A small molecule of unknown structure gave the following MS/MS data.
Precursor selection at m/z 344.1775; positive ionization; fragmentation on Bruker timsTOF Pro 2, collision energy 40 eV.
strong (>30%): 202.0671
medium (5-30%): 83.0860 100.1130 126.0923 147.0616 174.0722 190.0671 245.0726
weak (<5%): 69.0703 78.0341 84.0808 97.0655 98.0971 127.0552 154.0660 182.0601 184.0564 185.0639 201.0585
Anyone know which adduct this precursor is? [M+H]+
Composition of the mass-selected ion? C19H23FN3O2+
Give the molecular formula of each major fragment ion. 245.0726 C13H10FN2O2+, 202.0671 C12H9FNO+, 190.0671 C11H9FNO+, 174.0722 C11H9FN+, 126.0923 C7H12NO+, 100.1130 C6H14N+, 84.0808 C5H10N+, 83.0860 C6H11+
Note: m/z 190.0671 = C11H9FNO+
Which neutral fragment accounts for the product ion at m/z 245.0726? C6H13N
Structurally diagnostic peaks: 84.0808 = tetrahydropyridinium (piperidine type)
Which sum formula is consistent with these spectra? C19H22FN3O2
Inferred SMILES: CC1CCN(C(=O)NCc2cccnc2Oc2cccc(F)c2)CC1
